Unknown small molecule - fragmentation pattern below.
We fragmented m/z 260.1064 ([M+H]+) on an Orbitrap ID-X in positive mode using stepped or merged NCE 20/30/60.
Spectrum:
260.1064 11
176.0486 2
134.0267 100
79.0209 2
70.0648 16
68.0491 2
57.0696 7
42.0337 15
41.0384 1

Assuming [M+H]+, subtracting the adduct gives 260.1064 - 1.0073 = 259.0991 Da for the neutral.
12 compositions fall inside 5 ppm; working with C10H17N3O3S (+0.2 ppm; RDBE 4).
Explained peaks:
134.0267 C4H8NO2S+, loss of C6H10N2O
70.0648 C4H8N+, loss of C6H10N2O3S
57.0696 C4H9+, loss of C6H9N3O3S; butyl cation
42.0337 C2H4N+, loss of C8H14N2O3S
Structural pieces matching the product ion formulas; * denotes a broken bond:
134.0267 *CN1CCCS1(=O)=O
57.0696 *C(C)(C)C
The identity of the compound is N1(Cc2noc(C(C)(C)C)n2)CCCS1(=O)=O, formula C10H17N3O3S.
